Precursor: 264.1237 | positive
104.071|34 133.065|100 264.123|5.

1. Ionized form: [M+H]+
2. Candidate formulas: C14H17NO4 (+2.5 ppm), C15H13N5 (-2.6 ppm), C14H18ClN3 (-9.5 ppm); 15 CHNOPSFCl formulas within 10 ppm
3. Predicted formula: C14H17NO4
4. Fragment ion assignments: 133.065 C9H9O+, 104.071 C4H10NO2+
5. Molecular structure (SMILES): CCN(CC(=O)O)C(=O)C1CCOc2ccccc21
6. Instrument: Bruker timsTOF Pro 2
7. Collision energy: 20 eV
8. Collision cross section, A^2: 156.2
